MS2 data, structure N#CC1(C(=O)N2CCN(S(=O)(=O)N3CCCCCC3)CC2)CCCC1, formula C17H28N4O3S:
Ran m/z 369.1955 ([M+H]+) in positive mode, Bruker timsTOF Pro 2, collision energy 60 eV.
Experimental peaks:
70.0654 26 (C4H8N+)
83.0606 18 (C4H7N2+)
84.0689 27 (C4H8N2+)
84.0814 11 (C5H10N+)
94.0657 21 (C6H8N+)
96.0813 21 (C6H10N+)
98.0969 100 (C6H12N+)
137.0719 12 (C7H9N2O+)
